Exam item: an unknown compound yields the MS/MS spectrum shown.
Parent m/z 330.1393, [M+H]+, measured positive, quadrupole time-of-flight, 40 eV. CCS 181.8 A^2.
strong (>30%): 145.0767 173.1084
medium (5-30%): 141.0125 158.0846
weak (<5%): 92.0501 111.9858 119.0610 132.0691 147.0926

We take [M+H]+, so the intact neutral weighs 330.1393 - 1.0073 = 329.1320 Da.
10 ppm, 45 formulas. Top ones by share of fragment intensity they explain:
C17H25Cl2NO +2.1 ppm, 100%
C16H19N5OS +3.0 ppm, 100%
C12H19N5O6 -4.6 ppm, 100%
C13H23N5OS2 -7.2 ppm, 100%
No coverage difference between C16H19N5OS and C12H19N5O6 was observed; formula = C16H19N5OS (+3.0 ppm, RDBE 10).
Candidate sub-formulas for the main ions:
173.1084 C11H13N2+, loss of C5H7N3OS
158.0846 C10H10N2+, loss of C6H10N3OS
147.0926 C9H11N2+, loss of C7H9N3OS
145.0767 C9H9N2+, loss of C7H11N3OS
141.0125 C5H5N2OS+, loss of C11H15N3
Interpreted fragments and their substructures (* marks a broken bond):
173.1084 *C(C)c1nc2ccccc2n1CC
147.0926 *c1nc2ccccc2n1CC
145.0767 *c1nc2ccccc2n1CC
141.0125 *C(=O)c1csc(CN)n1
Output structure CCn1c(C(C)NC(=O)c2csc(CN)n2)nc2ccccc21, formula C16H19N5OS.
